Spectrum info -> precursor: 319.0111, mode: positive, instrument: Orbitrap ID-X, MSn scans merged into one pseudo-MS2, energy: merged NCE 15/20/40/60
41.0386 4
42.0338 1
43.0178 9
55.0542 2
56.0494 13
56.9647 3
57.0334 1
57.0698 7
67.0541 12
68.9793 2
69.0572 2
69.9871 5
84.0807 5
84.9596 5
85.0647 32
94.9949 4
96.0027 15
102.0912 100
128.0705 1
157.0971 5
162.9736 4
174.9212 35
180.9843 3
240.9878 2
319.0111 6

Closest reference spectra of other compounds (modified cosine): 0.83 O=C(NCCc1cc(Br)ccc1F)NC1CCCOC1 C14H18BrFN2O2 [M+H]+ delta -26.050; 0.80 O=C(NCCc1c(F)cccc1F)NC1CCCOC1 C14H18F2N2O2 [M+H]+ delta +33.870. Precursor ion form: [M+H]+. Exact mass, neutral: 318.0038. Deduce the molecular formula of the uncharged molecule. C11H15BrN2O2S. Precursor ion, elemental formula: C11H16BrN2O2S+. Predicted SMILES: O=C(NCc1ccc(Br)s1)NCC1CCCO1.
